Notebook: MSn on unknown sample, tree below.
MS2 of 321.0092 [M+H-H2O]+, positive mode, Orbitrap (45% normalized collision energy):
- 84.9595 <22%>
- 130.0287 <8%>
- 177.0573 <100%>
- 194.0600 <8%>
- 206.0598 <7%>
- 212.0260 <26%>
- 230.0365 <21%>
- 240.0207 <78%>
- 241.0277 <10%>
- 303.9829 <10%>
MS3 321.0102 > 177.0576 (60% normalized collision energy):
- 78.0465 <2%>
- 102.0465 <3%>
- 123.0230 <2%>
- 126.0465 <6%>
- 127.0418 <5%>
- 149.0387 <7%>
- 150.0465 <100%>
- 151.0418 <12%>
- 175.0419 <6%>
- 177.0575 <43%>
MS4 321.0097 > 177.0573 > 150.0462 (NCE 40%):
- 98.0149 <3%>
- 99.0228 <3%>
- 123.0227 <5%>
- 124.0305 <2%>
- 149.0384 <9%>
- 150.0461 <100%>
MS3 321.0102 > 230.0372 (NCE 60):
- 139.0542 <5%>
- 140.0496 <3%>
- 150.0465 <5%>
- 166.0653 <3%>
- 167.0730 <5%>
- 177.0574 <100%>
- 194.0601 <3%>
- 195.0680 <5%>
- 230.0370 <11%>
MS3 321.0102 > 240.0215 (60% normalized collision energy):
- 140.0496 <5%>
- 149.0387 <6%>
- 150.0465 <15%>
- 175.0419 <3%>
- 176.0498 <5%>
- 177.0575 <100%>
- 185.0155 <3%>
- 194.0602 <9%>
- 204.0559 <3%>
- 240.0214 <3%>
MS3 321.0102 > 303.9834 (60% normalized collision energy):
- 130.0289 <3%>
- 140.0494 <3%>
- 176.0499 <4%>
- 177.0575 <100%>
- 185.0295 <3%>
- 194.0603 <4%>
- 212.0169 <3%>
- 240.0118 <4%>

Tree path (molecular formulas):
C14H10ClN2O3S+ -(CH3ClNO3S)-> C13H7N+ -(CHN)-> C12H6+
C14H10ClN2O3S+ -(CHNO2S)-> C13H9ClNO+
C14H10ClN2O3S+ -(H3NO2S)-> C14H7ClNO+
C14H10ClN2O3S+ -(H3N)-> C14H7ClNO3S+
1. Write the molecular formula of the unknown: C14H11ClN2O4S
2. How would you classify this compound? Isoindolines
3. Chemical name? chlorthalidone
4. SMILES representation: C1(=O)NC(O)(c2ccc(Cl)c(S(N)(=O)=O)c2)c2ccccc21
